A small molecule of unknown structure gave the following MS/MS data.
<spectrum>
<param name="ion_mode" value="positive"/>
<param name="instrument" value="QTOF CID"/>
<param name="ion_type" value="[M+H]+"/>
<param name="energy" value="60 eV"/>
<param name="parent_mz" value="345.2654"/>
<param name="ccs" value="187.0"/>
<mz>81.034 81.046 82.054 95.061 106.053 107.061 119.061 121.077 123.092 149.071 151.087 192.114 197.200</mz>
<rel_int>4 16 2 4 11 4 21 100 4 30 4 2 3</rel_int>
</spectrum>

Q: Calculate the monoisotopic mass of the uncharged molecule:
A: 344.2576
Q: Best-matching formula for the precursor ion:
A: C20H33N4O+
Q: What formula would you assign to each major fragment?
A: 149.071 C8H9N2O+; 121.077 C7H9N2+; 119.061 C7H7N2+
Q: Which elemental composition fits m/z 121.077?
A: C7H9N2+
Q: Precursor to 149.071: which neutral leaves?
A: C12H24N2
Q: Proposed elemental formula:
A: C20H32N4O
Q: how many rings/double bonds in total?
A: 7
Q: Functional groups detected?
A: amide; tertiary amine; imidazole
Q: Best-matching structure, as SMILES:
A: n1ccn2c1CCCC2C(=O)N1CCCN(CC2CCCCC2)CC1
Q: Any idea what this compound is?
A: 1-(cyclohexylmethyl)-4-{5H,6H,7H,8H-imidazo[1,2-a]pyridine-5-carbonyl}-1,4-diazepane
